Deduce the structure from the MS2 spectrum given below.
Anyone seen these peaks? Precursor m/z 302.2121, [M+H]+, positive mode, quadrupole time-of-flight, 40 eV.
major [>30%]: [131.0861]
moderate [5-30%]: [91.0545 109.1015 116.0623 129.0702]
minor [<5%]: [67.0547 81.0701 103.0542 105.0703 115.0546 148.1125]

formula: C19H27NO2
rdbe: 7
groups: amide, alcohol, benzene ring
smiles: Cc1ccccc1C1(C(=O)NCC2CCCC(CO)C2)CC1
name: N-{[(1S,3R)-3-(hydroxymethyl)cyclohexyl]methyl}-1-(2-methylphenyl)cyclopropane-1-carboxamide
